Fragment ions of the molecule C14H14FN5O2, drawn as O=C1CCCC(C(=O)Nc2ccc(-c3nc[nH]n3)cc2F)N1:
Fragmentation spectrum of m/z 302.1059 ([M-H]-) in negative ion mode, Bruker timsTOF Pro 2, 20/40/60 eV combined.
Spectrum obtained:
- >30%: 185.0472 [C9H5N4O-]; 282.1007 [C14H12N5O2-]; 302.1067 [C14H13FN5O2-]
- 5-30%: 143.0247 [C8H3N2O-]; 149.0438; 156.0353; 157.0413 [C9H5N2O-]; 177.0583 [C8H6FN4-]
- <5%: 135.0362 [C7H4FN2-]; 211.0640; 224.0702; 239.0942 [C13H11N4O-]
CCS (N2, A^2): 172.1
